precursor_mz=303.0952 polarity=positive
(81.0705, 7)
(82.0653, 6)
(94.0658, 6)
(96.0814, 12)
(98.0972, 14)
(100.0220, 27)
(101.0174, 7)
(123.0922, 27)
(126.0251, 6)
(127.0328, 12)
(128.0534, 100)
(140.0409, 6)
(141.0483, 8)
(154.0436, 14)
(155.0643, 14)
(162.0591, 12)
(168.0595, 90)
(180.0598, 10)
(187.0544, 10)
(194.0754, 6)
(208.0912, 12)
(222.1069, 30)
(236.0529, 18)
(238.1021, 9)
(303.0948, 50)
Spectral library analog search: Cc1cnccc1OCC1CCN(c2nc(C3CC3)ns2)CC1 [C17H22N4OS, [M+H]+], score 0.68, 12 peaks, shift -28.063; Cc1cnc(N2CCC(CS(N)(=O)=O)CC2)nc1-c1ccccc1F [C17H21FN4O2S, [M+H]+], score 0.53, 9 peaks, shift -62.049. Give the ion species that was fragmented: [M+H]+. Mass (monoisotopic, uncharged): 302.0871. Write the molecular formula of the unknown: C11H18N4O2S2. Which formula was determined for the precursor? C11H19N4O2S2+. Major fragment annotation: 222.1069 C11H16N3S+, 168.0595 C7H10N3S+, 154.0436 C6H8N3S+, 100.0220 C4H6NS+, 98.0972 C6H12N+. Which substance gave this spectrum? [1-(3-cyclopropyl-1,2,4-thiadiazol-5-yl)piperidin-3-yl]methanesulfonamide. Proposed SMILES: NS(=O)(=O)CC1CCCN(c2nc(C3CC3)ns2)C1. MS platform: Bruker timsTOF Pro 2. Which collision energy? 40 eV. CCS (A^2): 163.0.
